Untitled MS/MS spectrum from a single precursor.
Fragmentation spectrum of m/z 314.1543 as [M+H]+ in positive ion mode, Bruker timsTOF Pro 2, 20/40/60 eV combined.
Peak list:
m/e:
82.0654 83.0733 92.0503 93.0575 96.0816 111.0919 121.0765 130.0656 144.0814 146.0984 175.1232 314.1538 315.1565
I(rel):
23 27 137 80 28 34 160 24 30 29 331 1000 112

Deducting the [M+H]+ adduct from the precursor gives 314.1543 - 1.0073 = 313.1470 Da.
formula_candidates=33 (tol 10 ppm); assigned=C14H23N3O3S; error=+3.2 ppm; rdbe=5
Candidate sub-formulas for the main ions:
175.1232 C11H15N2+, loss of C3H9NO3S
121.0765 C7H9N2+, loss of C7H15NO3S
111.0919 C6H11N2+, loss of C8H13NO3S
93.0575 C6H7N+, loss of C8H17N2O3S
92.0503 C6H6N+, loss of C8H18N2O3S
Observed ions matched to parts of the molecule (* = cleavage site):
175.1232 *C1CCN(Cc2ccccn2)CC1
111.0919 *CN1CCC(N*)CC1
93.0575 *Cc1ccccn1
92.0503 *Cc1ccccn1
Answer: C14H23N3O3S, COCCS(=O)(=O)NC1CCN(Cc2ccccn2)CC1
